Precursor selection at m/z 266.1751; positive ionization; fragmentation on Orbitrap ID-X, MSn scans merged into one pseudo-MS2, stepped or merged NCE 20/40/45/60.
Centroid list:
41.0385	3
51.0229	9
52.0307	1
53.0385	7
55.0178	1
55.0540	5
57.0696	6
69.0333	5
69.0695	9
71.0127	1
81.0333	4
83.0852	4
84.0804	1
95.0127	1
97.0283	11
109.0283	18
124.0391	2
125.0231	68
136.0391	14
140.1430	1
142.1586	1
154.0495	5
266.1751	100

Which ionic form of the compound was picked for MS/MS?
[M+H]+
Determine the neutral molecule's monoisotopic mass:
265.1678
Parent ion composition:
C15H24NO3+
Give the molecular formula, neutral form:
C15H23NO3
Proposed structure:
c1(C(=O)O)occc1CN1CCCC1CC(C)(C)C
